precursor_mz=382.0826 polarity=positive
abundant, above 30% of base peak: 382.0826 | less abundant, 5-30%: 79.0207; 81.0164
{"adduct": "[M+H]+", "neutral_mass": "381.0759", "formula": "C17H14F3N3O2S", "smiles": "Cc1ccc(-c2cc(C(F)(F)F)nn2-c2ccc(S(N)(=O)=O)cc2)cc1", "name": "celecoxib", "instrument": "Orbitrap ID-X", "collision_energy": "NCE 20%"}
